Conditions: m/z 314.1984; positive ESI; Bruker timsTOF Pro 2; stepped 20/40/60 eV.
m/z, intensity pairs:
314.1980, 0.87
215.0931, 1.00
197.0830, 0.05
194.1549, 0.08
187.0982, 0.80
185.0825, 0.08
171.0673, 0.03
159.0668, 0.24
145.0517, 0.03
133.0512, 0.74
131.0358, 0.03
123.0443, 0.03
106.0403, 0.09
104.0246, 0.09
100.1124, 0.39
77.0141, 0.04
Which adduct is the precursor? [M+H]+
Identify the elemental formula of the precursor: C17H24N5O+
Annotation, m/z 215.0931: C11H11N4O+
Precursor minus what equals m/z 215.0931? C6H13N
What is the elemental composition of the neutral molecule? C17H23N5O
Propose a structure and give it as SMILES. CC1CCCN(C(=O)C2CCN(c3cnc(C#N)cn3)CC2)C1
